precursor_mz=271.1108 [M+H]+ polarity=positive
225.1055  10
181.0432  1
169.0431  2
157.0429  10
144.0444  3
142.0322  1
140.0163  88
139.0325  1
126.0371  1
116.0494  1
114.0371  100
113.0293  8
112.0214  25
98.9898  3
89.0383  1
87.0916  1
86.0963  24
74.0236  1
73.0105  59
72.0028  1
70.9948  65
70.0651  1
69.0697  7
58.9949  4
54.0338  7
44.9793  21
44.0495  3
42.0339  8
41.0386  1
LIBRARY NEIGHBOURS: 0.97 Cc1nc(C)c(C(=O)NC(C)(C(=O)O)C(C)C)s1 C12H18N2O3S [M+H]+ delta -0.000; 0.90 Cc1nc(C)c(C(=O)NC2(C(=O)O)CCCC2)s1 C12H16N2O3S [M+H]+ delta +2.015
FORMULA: C12H18N2O3S
FRAGMENTS: 225.1055 C11H17N2OS+; 157.0429 C6H9N2OS+; 140.0163 C6H6NOS+; 114.0371 C5H8NS+; 113.0293 C5H7NS+; 112.0214 C5H6NS+; 86.0963 C5H12N+; 69.0697 C5H9+
DIAGNOSTIC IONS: 86.0963 = leucine/isoleucine immonium
SMILES: CCC(C)C(NC(=O)c1sc(C)nc1C)C(=O)O
INSTRUMENT: Orbitrap ID-X
COLLISION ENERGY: 60% (normalized)
